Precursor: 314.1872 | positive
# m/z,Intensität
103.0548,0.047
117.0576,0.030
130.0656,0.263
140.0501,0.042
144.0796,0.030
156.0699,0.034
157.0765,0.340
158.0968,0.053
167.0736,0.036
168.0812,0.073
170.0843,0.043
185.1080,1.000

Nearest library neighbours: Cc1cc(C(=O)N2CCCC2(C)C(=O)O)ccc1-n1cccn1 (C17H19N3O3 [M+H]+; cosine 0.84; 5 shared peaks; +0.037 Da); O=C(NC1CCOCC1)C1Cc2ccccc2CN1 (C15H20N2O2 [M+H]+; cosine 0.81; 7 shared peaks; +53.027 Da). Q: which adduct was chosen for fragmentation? [M+H]+. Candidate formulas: C18H23N3O2 (+2.9 ppm), C12H25F2N3O4 (-4.4 ppm), C13H23F4N3O (+7.0 ppm); 26 CHNOPSFCl formulas within 10 ppm. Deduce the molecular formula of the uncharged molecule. C18H23N3O2. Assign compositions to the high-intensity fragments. 185.1080 C12H13N2+; 170.0843 C11H10N2+; 168.0812 C12H10N+; 167.0736 C12H9N+; 157.0765 C10H9N2+; 156.0699 C10H8N2+; 140.0501 C10H6N+. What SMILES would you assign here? C1(CC(=O)O)CCCN1Cc1cn(CC)nc1-c1ccccc1. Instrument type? Bruker timsTOF Pro 2. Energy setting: 40 eV. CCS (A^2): 173.1.
